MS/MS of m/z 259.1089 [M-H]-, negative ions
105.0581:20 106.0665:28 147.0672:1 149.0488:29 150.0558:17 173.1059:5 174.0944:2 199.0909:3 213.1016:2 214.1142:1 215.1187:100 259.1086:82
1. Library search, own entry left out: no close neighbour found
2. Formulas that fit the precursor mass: C14H16N2O3 (+0.3 ppm), C9H19F3N2OS (-3.2 ppm), C13H21ClO3 (-6.7 ppm), C8H18F2N2O5 (-8.5 ppm); 18 CHNOPSFCl formulas within 10 ppm
3. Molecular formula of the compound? C14H16N2O3
4. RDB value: 8
5. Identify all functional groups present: carboxylic acid; aniline nitrogen; benzene ring
6. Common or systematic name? 4-{[(3,5-dimethyl-1,2-oxazol-4-yl)methyl]amino}-3-methylbenzoic acid
7. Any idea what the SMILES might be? Cc1cc(C(=O)O)ccc1NCc1c(C)noc1C
8. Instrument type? Bruker timsTOF Pro 2
9. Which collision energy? 20 eV
10. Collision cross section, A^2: 172.7
